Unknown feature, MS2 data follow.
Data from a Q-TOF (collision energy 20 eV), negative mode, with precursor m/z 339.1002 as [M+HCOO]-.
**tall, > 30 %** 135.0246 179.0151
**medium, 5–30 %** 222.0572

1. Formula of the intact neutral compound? C14H15FN2O4
2. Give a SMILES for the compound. CCNC(=O)NCCOC(=O)c1cc2cc(F)ccc2o1
3. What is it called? 2-[(ethylcarbamoyl)amino]ethyl 5-fluoro-1-benzofuran-2-carboxylate
